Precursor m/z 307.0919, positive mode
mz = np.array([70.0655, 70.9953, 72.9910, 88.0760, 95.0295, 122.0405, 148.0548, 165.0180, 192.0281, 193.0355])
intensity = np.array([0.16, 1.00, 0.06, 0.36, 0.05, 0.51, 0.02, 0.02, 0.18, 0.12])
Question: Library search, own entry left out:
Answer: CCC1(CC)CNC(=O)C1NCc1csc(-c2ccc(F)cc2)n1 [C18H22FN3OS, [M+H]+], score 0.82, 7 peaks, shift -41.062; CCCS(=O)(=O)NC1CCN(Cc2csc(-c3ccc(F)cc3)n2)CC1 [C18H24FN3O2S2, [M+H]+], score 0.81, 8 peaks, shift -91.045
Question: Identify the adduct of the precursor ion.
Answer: [M+H]+
Question: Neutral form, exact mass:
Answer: 306.0838
Question: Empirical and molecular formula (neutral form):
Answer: C15H15FN2O2S
Question: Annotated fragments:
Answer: 193.0355 C10H8FNS+, 192.0281 C10H7FNS+, 95.0295 C6H4F+, 88.0760 C4H10NO+, 70.0655 C4H8N+
Question: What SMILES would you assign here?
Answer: O=C(Cc1csc(-c2cccc(F)c2)n1)N1CCOCC1
Question: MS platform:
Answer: Bruker timsTOF Pro 2
Question: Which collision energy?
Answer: 60 eV
Question: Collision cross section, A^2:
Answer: 169.9
